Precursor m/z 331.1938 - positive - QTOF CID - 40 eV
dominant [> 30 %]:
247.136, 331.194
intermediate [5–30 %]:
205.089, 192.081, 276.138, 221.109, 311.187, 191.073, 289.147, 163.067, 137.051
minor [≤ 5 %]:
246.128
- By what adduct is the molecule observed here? [M+H]+
- Neutral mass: 330.1856
- Assign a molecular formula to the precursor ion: C18H24FN4O+
- Main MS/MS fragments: 311.187 C18H23N4O+, 276.138 C14H17FN4O+, 247.136 C13H16FN4+, 205.089 C10H10FN4+, 191.073 C9H8FN4+
- Which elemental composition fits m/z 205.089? C10H10FN4+
- Which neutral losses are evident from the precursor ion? FH (hydrogen fluoride) to 311.187
- what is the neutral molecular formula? C18H23FN4O
- Hydrogen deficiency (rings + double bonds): 9
- Substructures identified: amide, benzene ring, aryl fluoride
- Which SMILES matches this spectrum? CCCCC(=O)Nc1cc(-c2nnc3n2CCCCC3)ccc1F
- Which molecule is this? N-(2-fluoro-5-{5H,6H,7H,8H,9H-[1,2,4]triazolo[4,3-a]azepin-3-yl}phenyl)pentanamide
